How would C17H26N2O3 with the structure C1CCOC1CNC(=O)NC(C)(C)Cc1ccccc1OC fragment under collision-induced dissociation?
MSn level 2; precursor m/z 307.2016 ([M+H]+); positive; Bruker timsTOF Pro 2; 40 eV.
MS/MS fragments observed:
121.0658 100
102.0921 91
85.0652 84
91.0549 44
67.0547 14
84.0810 13
93.0708 10
135.0813 10
163.1120 8
128.0714 2
145.0972 2
Ion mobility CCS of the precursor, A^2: 174.1
